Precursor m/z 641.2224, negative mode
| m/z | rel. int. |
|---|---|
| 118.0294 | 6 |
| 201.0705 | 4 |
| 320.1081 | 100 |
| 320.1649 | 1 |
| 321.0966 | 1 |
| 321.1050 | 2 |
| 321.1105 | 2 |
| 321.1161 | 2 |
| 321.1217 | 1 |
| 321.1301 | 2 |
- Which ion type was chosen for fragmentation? [2M-H]-
- Calc. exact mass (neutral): 321.1147
- Top-ranked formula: C15H19N3O3S
- Output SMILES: Oc1ccc(-c2nnc(NCCC3(O)CCOCC3)s2)cc1
- Instrument: Bruker timsTOF Pro 2
- Energy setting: 40 eV
- Collision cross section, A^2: 252.6
